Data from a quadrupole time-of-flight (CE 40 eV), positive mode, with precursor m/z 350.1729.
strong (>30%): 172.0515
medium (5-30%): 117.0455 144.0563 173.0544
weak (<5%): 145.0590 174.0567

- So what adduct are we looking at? [M+H]+
- Neutral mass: 349.1651
- Which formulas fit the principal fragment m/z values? 172.0515 C9H6N3O+; 144.0563 C8H6N3+; 117.0455 C7H5N2+
- Give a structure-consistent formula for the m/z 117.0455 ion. C7H5N2+
- The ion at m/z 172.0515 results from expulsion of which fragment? C9H14N4
- What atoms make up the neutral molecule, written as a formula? C18H19N7O
- Rings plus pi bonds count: 13
- Which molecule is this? 1-[6-(1H-pyrazol-1-yl)pyridine-3-carbonyl]-4-(pyridazin-3-yl)-1,4-diazepane
- Structure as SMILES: N1(C(=O)c2ccc(-n3cccn3)nc2)CCCN(c2cccnn2)CC1
